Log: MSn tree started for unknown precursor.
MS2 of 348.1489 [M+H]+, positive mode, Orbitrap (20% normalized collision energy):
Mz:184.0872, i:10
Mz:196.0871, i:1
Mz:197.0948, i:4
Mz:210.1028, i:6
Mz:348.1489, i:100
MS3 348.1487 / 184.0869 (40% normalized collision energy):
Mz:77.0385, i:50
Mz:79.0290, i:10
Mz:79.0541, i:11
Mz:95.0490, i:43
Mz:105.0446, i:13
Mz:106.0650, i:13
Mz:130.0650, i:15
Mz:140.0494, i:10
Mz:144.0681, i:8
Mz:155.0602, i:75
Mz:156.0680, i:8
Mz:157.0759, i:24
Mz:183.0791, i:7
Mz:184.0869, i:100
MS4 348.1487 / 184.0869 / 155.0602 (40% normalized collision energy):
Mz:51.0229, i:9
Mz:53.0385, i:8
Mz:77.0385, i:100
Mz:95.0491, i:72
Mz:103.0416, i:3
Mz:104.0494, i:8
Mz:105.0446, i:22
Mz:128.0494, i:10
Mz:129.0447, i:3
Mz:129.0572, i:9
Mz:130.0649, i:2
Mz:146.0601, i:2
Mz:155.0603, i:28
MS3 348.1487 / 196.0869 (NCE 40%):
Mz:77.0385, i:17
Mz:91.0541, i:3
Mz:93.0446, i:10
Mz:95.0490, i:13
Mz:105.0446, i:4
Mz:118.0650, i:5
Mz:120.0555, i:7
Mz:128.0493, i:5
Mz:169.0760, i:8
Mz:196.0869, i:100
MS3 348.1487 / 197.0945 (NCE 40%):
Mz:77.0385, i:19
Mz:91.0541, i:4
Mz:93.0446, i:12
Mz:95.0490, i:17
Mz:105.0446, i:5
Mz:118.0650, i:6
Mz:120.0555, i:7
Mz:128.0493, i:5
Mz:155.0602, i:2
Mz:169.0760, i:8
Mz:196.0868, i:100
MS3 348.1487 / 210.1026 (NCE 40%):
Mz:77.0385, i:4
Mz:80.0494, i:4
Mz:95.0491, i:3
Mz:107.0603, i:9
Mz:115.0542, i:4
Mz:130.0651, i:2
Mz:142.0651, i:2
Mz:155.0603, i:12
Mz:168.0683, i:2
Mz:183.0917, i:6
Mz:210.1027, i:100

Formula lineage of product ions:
C16H22N5O2S+, minus C5H12N2O2S gives C11H10N3+, minus CH3N gives C10H7N2+
C16H22N5O2S+, minus C4H12N2O2S gives C12H10N3+
C16H22N5O2S+, minus C4H11N2O2S gives C12H11N3+
C16H22N5O2S+, minus C3H10N2O2S gives C13H12N3+
Q: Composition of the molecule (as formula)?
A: C16H21N5O2S
Q: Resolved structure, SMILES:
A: CN(C)S(=O)(=O)N(C)C1CN(c2ccc(-c3ccccc3)nn2)C1
